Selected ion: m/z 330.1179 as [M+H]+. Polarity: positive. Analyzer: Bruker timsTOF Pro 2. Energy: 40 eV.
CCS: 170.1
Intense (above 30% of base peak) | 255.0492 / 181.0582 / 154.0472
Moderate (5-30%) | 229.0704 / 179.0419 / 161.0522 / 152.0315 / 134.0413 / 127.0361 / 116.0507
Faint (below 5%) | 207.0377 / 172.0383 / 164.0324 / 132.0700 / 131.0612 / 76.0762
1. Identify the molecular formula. C13H14F3N5O2
2. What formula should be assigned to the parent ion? C13H15F3N5O2+
3. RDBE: 8
4. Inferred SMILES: CC(CO)NC(=O)Nc1cn(-c2ccccc2C(F)(F)F)nn1
